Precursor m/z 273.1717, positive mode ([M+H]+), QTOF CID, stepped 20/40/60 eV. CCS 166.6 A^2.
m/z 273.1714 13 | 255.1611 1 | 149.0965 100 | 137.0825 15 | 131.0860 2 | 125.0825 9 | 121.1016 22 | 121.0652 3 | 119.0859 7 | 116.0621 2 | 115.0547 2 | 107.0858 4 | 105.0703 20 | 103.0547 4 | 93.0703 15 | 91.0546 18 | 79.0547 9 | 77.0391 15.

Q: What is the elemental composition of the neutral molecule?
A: C15H20N4O
Q: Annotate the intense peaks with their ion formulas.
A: 149.0965 C10H13O+, 121.1016 C9H13+, 105.0703 C8H9+
Q: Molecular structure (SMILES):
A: Cc1cc(CO)cc(C)c1CNc1nnc(C)c(C)n1
